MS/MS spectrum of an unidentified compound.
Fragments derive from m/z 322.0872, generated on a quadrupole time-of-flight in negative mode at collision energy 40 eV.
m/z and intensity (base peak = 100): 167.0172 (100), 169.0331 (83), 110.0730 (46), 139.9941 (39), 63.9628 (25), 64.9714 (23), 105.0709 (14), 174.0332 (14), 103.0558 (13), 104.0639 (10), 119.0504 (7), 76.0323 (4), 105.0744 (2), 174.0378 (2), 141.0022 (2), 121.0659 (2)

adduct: [M-H]-
neutral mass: 323.0940
formula: C14H17N3O4S
smiles: CCc1ccc(S(=O)(=O)N(C)c2cnn(C)c2)cc1C(=O)O
name: 2-ethyl-5-[methyl(1-methyl-1H-pyrazol-4-yl)sulfamoyl]benzoic acid
